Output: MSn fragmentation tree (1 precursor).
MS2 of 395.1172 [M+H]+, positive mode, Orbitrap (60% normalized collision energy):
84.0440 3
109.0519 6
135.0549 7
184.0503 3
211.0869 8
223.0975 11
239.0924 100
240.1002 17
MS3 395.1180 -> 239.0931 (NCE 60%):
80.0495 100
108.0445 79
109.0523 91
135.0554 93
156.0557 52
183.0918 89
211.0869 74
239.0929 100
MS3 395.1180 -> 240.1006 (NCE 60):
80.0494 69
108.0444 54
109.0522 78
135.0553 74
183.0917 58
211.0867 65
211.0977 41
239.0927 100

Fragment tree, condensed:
C20H19N4O3S+ -(C7H8O2S)-> C13H11N4O+
C20H19N4O3S+ -(C7H7O2S)-> C13H12N4O+
1. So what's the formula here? C20H18N4O3S
2. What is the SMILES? Cc1ccc(S(=O)(=O)c2c(Nc3ccccc3)[nH]n3c(=O)cc(C)nc23)cc1
